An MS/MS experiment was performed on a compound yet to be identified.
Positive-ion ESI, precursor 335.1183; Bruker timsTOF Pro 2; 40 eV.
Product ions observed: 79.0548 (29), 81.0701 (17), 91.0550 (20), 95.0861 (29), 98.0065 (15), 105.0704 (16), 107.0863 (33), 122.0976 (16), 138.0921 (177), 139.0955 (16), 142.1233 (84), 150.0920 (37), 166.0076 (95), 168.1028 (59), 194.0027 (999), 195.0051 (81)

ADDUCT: [M+H]+
NEUTRAL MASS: 334.1100
PRECURSOR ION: C15H19N4O3S+
FRAGMENTS: 194.0027 C7H4N3O2S+, 166.0076 C6H4N3OS+, 138.0921 C8H12NO+
FORMULA: C15H18N4O3S
RDBE: 9
GROUPS: urea, pyrrolidine, furan
SMILES: O=C(Nc1nnc(-c2ccco2)s1)N1CCC2(CCOCC2)C1
NAME: N-[5-(furan-2-yl)-1,3,4-thiadiazol-2-yl]-8-oxa-2-azaspiro[4.5]decane-2-carboxamide
